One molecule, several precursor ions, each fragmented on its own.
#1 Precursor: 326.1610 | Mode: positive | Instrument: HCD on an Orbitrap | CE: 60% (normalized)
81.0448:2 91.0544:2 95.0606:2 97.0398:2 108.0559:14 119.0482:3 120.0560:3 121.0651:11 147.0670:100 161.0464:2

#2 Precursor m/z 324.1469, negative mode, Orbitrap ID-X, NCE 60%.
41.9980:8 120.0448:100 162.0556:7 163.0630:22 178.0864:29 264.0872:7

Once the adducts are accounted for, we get 325.1537 from 326.1610 as [M+H]+; 325.1542 from 324.1469 as [M-H]-.
{"formula": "C17H19N5O2", "fragments": "from the [M-H]- precursor, 162.0556 C9H8NO2-, 120.0448 C7H6NO-, 41.9980 CNO-", "name": "3-({IMIDAZO[1,2-A]PYRAZIN-3-YL}AMINO)-N-[(3-METHOXYPHENYL)METHYL]PROPANAMIDE", "smiles": "COc1cccc(CNC(=O)CCNc2cnc3cnccn23)c1"}
